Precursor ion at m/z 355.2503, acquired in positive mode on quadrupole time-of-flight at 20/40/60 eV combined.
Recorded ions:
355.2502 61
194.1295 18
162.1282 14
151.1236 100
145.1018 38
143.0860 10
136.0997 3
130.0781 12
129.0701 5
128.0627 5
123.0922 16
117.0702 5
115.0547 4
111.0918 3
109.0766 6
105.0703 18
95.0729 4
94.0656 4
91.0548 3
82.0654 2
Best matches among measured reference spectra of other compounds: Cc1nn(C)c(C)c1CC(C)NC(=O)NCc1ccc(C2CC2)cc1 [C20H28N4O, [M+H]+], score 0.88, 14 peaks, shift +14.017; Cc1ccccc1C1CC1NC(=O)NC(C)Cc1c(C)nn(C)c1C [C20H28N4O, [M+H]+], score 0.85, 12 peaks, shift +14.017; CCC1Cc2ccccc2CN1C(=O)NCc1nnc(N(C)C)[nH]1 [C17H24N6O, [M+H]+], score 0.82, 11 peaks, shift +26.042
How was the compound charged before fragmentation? [M+H]+
Monoisotopic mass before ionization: 354.2420
So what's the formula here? C21H30N4O
Major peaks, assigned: 194.1295 C10H16N3O+; 151.1236 C9H15N2+; 145.1018 C11H13+
Top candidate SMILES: Cc1ccc(CC2CN(C(=O)NC(C)Cc3c(C)nn(C)c3C)C2)cc1
